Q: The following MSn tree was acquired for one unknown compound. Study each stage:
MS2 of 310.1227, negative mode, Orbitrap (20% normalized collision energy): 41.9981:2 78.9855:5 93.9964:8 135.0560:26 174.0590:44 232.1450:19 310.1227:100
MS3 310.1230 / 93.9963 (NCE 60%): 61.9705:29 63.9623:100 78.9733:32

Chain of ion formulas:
C14H20N3O3S-, minus C13H16N2O gives CH4NO2S-
Question: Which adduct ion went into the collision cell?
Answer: [M-H]-
Question: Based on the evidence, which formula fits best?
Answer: C14H21N3O3S
Question: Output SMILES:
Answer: Cc1ncccc1C(=O)NCC1CCN(S(C)(=O)=O)CC1
